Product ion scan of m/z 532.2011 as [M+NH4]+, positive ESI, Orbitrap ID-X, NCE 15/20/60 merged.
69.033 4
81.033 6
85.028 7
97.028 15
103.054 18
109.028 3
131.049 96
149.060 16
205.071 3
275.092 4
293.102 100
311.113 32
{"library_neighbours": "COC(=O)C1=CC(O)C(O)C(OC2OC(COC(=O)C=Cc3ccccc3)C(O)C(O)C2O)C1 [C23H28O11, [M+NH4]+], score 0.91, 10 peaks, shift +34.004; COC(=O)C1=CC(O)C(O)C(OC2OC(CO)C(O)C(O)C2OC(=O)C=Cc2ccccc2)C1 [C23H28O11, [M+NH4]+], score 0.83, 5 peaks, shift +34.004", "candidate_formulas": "C20H27F5N4O4S (-0.1 ppm), C23H30O13 (-2.7 ppm), C20H24F6N4O5 (+4.3 ppm); 237 CHNOPSFCl formulas within 5 ppm", "formula": "C23H30O13", "precursor_ion": "C23H34NO13+", "fragments": "311.113 C15H19O7+, 293.102 C15H17O6+, 131.049 C9H7O+", "class": "Cinnamic acids and derivatives / Cinnamic acid esters", "groups": "ester, alcohol, glycoside, benzene ring", "smiles": "CC(=O)OC1C(CO)OC(CO)(OC2OC(COC(=O)C=Cc3ccccc3)C(O)C(O)C2O)C1O"}
